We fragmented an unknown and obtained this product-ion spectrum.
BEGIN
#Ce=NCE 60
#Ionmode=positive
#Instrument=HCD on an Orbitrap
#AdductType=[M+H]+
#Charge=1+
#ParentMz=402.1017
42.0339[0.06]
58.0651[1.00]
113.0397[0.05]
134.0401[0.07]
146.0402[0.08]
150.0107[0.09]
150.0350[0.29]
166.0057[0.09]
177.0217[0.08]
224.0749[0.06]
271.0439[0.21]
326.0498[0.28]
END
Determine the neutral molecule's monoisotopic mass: 401.0942
Which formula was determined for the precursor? C20H18ClFN3O3+
Note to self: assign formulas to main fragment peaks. 326.0498 C17H10ClFN3O+; 271.0439 C15H9ClFN2+; 58.0651 C3H8N+
Looking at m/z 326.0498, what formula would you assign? C17H10ClFN3O+
What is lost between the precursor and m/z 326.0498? C3H8O2
Give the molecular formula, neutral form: C20H17ClFN3O3
Compute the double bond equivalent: 13
Groups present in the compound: amide; alcohol; benzene ring; aryl fluoride; aryl chloride
Connectivity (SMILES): CC(CO)NC(=O)c1cc(-c2ccc(Cl)cc2)nn(-c2cccc(F)c2)c1=O
